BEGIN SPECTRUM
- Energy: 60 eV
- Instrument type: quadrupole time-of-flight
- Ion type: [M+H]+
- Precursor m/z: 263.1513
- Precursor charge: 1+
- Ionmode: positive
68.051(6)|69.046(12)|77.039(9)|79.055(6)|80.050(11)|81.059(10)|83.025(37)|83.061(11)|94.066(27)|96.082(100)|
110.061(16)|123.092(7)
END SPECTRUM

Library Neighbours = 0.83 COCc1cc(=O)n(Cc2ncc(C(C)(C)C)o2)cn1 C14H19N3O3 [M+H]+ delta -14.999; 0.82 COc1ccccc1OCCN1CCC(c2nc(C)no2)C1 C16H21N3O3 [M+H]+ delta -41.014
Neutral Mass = 262.1430
Candidate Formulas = C13H18N4O2 (+4.0 ppm), C13H26OS2 (+5.8 ppm), C10H22N4O2S (-8.9 ppm); 10 CHNOPSFCl formulas within 10 ppm
Formula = C13H18N4O2
Smiles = Cc1noc(C2CCN(C(C)c3ncc(C)o3)C2)n1
